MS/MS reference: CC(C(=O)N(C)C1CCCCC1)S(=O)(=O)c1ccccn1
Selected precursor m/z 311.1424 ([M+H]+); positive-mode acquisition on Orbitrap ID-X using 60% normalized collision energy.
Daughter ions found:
HIGH (> 30 %): 96.0441. MID (5–30 %): 55.0540, 78.0335, 106.0646, 134.0598, 144.0111, 170.0268, 198.0217.
